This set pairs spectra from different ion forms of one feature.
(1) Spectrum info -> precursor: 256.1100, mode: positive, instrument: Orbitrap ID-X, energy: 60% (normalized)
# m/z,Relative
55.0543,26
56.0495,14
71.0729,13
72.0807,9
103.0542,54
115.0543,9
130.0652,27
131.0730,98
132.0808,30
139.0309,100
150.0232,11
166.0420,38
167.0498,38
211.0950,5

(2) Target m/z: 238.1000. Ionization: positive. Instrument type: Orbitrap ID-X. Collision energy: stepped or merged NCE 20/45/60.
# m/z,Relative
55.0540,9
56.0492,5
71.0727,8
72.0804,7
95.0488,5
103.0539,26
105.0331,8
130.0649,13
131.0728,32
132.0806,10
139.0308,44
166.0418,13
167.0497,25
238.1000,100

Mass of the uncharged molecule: 255.1027 from 256.1100 as [M+H]+, 255.1033 from 238.1000 as [M+H-H2O]+.
Empirical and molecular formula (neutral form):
C13H18ClNO2
Label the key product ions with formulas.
from the [M+H]+ precursor, 166.0420 C9H9ClN+; 139.0309 C8H8Cl+; 132.0808 C9H10N+; 131.0730 C9H9N+; 103.0542 C8H7+
Resolved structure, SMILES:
CC1NC(C)(C)COC1(O)c1cccc(Cl)c1
Compound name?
Radafaxine
